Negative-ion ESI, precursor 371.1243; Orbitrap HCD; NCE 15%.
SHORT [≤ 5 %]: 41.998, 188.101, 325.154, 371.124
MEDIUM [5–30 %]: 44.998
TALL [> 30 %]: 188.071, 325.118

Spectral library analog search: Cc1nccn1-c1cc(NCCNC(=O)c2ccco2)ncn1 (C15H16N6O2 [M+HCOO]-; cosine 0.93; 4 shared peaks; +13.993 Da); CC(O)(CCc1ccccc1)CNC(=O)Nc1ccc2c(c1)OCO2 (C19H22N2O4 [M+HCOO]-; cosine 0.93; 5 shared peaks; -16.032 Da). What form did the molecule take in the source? [M+HCOO]-. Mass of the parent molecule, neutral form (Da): 326.1267. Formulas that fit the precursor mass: C18H18N2O4 (-1.7 ppm), C13H27ClN2OS2 (+2.3 ppm), C10H20ClFN6O3 (-2.6 ppm); 27 CHNOPSFCl formulas within 5 ppm. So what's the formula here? C18H18N2O4. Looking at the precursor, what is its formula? C19H19N2O6-. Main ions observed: 325.118 C18H17N2O4-, 188.071 C11H10NO2-, 44.998 CHO2-. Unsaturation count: 11. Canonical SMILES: O=C(NCC1(O)CCc2ccccc21)Nc1ccc2c(c1)OCO2.
